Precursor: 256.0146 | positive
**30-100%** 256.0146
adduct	[M+H]+
candidate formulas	C9H7Cl2N5 (-2.1 ppm), C6H10ClN3O4S (-2.9 ppm), C7H5N5O4S (+4.3 ppm); 13 CHNOPSFCl formulas within 5 ppm
formula	C9H7Cl2N5
instrument	Orbitrap ID-X
collision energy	NCE 20%
